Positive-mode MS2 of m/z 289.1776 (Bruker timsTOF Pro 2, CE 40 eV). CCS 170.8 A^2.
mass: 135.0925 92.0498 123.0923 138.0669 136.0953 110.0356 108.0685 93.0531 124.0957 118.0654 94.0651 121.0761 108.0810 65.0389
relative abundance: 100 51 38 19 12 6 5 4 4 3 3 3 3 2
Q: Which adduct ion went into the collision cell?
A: [M+H]+
Q: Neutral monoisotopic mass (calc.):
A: 288.1699
Q: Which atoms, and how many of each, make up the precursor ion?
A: C14H21N6O+
Q: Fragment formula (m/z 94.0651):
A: C6H8N+
Q: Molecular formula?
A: C14H20N6O
Q: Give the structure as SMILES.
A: CCn1cc(NC(=O)NCc2cccnc2N(C)C)cn1
